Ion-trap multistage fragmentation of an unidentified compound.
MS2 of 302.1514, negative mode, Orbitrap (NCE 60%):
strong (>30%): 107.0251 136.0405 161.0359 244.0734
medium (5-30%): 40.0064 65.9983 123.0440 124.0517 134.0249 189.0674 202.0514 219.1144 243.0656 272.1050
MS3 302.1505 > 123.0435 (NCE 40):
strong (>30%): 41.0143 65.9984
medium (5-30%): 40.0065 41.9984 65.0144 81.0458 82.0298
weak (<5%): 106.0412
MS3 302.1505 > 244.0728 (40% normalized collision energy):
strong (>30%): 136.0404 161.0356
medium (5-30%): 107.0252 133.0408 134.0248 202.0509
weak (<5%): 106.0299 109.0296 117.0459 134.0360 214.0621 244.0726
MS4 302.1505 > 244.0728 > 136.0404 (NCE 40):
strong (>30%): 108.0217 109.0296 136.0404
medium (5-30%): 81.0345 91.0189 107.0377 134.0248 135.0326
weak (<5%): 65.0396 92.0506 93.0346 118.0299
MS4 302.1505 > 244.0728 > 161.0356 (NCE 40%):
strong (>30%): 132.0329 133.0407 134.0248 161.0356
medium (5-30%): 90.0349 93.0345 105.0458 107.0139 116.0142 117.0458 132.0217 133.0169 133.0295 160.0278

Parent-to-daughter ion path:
C16H20N3O3- -(C11H15O2)-> C5H5N3O-
C16H20N3O3- -(C4H10)-> C12H10N3O3-
What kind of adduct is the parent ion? [M-H]-
Provide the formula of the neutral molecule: C16H21N3O3
Deduced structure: CCOc1ccc(CNc2nc(=O)cc(C)[nH]2)cc1OCC
